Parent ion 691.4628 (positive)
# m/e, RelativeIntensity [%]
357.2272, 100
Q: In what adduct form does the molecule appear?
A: [2M+Na]+
Q: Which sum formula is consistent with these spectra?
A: C18H30N4O2
Q: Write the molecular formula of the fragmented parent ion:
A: C36H60N8NaO4+
Q: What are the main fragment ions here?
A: 357.2272 C18H30N4NaO2+
Q: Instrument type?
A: Bruker timsTOF Pro 2
Q: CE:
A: 20/40/60 eV combined
Q: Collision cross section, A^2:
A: 261.5
